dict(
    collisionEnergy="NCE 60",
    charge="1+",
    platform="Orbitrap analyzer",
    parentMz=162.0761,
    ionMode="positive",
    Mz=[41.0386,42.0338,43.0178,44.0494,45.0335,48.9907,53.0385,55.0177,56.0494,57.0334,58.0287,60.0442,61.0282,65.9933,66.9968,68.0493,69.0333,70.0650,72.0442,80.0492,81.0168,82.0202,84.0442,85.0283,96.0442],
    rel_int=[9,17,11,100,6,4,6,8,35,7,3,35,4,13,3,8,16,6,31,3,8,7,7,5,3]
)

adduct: [M+H-H2O]+
neutral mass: 179.0794
formula: C6H13NO5
class: Carbohydrates and carbohydrate conjugates
groups: alcohol, primary amine
smiles: NC1C(O)OC(CO)C(O)C1O
name: 2-Amino-2-Deoxy-D-Glucopyranose
reported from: Escherichia coli
